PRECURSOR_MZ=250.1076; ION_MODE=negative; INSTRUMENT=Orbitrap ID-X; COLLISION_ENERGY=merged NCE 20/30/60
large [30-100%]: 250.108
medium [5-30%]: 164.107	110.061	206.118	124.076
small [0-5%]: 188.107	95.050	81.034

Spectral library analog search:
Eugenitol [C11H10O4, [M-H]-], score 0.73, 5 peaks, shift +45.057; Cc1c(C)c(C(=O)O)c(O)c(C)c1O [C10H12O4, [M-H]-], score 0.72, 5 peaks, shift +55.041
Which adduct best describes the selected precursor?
[M-H]-
Formula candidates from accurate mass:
C8H18ClN5O2 (-0.1 ppm), C14H18FNS (+1.9 ppm), C13H17NO4 (-3.5 ppm); 5 CHNOPSFCl formulas within 5 ppm
Formula:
C13H17NO4
Key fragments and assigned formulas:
206.118 C12H16NO2-; 188.107 C12H14NO-; 164.107 C10H14NO-; 124.076 C7H10NO-; 110.061 C6H8NO-; 95.050 C6H7O-
Moieties:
carboxylic acid, amide, piperidine, furan
Structure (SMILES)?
Cc1cc(C)c(C(=O)N2CCCCC2C(=O)O)o1
